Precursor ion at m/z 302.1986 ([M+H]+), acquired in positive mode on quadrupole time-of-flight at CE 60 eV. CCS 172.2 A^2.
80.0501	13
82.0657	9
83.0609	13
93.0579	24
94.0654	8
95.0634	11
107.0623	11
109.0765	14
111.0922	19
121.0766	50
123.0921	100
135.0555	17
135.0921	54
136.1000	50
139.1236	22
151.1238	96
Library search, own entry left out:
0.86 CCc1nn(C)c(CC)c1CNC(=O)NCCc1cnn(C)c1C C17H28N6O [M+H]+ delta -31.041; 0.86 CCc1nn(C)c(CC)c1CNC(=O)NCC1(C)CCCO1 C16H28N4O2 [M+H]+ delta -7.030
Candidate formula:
C16H23N5O
Molecular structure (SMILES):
CCc1nn(C)c(CC)c1CNC(=O)NCc1ccncc1
